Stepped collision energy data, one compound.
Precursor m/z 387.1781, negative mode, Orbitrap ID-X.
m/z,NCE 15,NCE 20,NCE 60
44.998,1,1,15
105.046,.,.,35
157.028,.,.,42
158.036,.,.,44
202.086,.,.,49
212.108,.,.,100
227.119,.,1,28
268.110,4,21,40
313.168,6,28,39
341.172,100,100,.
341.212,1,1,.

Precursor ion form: [M+HCOO]-. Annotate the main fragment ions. 341.172 C17H21N6O2-; 158.036 C8H4N3O-; 157.028 C8H3N3O-. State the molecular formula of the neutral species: C17H22N6O2. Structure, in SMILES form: CN(C)C(=O)c1nnn(-c2ccc(NC(=O)CC3CCCC3)cc2)n1.
